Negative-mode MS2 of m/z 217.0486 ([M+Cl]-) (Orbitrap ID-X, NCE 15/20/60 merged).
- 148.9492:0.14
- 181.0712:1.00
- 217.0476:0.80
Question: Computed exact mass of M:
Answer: 182.0790
Question: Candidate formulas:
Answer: C6H14O6 (+0.9 ppm)
Question: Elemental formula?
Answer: C6H14O6
Question: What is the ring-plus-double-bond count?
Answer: 0
Question: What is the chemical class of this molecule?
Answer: Carbohydrates and carbohydrate conjugates
Question: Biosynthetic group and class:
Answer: Carbohydrates; Saccharides
Question: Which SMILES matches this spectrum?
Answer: OCC(O)C(O)C(O)C(O)CO
